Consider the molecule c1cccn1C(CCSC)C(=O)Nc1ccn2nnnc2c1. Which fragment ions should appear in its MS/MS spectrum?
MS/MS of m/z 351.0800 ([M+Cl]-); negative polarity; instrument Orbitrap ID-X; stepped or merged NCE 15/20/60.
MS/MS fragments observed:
- Major (> 30 %): 315.1028
- Moderate (5–30 %): 46.9955, 132.0196, 239.0927
- Minor (≤ 5 %): 41.9980, 66.0343, 105.0326, 106.0404, 118.0404, 133.0274, 172.0508, 287.0966
